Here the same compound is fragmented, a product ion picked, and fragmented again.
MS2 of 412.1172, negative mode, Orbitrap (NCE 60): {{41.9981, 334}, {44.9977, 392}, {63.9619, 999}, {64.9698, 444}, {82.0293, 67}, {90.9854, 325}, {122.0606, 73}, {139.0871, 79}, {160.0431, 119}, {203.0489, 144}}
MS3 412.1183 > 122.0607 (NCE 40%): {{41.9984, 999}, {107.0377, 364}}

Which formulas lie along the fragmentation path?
C17H22N3O7S- -(C10H14N2O6S)-> C7H8NO-
Q: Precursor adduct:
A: [M+HCOO]-
Q: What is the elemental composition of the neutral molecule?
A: C16H21N3O5S
Q: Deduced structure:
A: COc1ccc(CNC(=O)N2CC3(C2)C(C(N)=O)CCS3(=O)=O)cc1
